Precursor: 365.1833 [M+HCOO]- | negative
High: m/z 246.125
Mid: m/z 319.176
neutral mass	320.1848
formula	C16H24N4O3
precursor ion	C17H25N4O5-
fragments	319.176 C16H23N4O3-; 246.125 C13H16N3O2-
neutral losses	CH2O2 (formic acid from the adduct) to 319.176
smiles	CNC(=O)CC1(O)CCCN(C(=O)c2cnn(C)c2C2CC2)C1
name	2-[1-(5-cyclopropyl-1-methyl-1H-pyrazole-4-carbonyl)-3-hydroxypiperidin-3-yl]-N-methylacetamide
instrument	Bruker timsTOF Pro 2
collision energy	20 eV
ccs	181.4
